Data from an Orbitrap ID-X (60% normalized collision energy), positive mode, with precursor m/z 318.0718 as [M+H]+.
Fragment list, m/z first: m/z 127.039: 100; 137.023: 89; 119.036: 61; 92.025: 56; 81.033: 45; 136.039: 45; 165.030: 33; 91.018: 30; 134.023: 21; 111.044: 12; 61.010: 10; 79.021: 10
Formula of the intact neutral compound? C14H11N3O6
State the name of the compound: Neuraminidase-IN-1
2D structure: O=C(NN=Cc1ccc(O)c([N+](=O)[O-])c1)c1cc(O)cc(O)c1
